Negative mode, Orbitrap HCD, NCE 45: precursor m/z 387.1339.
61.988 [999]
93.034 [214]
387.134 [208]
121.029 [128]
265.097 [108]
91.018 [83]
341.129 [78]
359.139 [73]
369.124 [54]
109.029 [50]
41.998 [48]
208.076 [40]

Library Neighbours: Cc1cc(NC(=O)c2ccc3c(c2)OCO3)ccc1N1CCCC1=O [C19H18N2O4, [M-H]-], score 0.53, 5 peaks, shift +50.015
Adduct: [M-H]-
Candidate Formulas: C10H23Cl2FN10O (-1.4 ppm), C23H20N2O4 (-2.9 ppm), C23H26ClFS (-4.1 ppm); 66 CHNOPSFCl formulas within 5 ppm
Formula: C23H20N2O4
Diagnostic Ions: 41.998 = cyanate
Smiles: Cc1ccc(C(=O)N(C)c2ccccc2)cc1NC(=O)c1ccc2c(c1)OCO2
